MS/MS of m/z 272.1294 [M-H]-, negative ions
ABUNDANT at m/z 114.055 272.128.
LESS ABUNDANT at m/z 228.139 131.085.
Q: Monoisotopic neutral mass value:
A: 273.1365
Q: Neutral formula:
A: C16H19NO3
Q: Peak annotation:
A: 228.139 C15H18NO-, 131.085 C10H11-, 114.055 C5H8NO2-
Q: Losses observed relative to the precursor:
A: CO2 (carbon dioxide) to 228.139
Q: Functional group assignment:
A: carboxylic acid, amide, benzene ring, pyrrolidine
Q: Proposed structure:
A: C1(C(=O)N2CCC(C(=O)O)C2)CCCc2ccccc21
Q: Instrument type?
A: Bruker timsTOF Pro 2
Q: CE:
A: 20 eV
Q: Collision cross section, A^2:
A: 181.1
